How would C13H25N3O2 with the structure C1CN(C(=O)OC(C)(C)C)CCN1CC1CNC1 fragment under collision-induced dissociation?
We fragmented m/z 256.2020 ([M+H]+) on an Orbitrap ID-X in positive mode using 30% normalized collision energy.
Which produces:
{99.092, 4}; {143.082, 9}; {156.149, 15}; {200.139, 100}
